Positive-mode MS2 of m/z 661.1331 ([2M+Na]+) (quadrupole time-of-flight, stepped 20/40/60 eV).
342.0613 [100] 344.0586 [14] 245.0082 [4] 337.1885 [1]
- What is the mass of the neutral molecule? 319.0724
- Formula: C15H14ClN3O3
- Major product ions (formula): 342.0613 C15H14ClN3NaO3+
